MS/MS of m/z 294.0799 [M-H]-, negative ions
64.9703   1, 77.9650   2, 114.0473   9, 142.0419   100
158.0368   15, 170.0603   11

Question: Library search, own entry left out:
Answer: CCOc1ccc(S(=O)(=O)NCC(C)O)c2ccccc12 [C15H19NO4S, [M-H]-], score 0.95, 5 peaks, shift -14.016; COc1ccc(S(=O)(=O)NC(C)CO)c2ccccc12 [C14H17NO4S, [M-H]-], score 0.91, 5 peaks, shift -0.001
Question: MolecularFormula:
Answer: C14H17NO4S
Question: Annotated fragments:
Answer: 142.0419 C10H6O-, 114.0473 C9H6-
Question: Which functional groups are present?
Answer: alcohol, methoxy, sulfonamide, benzene ring
Question: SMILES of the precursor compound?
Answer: COc1ccc(S(=O)(=O)NCCCO)c2ccccc12
Question: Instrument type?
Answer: Bruker timsTOF Pro 2
Question: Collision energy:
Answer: 60 eV
Question: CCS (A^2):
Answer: 177.7
